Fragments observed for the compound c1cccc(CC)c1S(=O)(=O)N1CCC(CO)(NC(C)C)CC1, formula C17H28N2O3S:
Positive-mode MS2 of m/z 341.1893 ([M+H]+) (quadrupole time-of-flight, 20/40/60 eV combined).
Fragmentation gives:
77.039=197 <C6H5+> | 79.055=209 <C6H7+> | 94.066=56 <C6H8N+> | 96.081=36 <C6H10N+> | 103.055=170 <C8H7+> | 105.071=999 <C8H9+> | 112.076=51 <C6H10NO+> | 169.033=70 <C8H9O2S+> | 264.106=624 <C14H18NO2S+> | 266.105=45 | 282.116=208 <C14H20NO3S+> | 341.190=604 <C17H29N2O3S+>
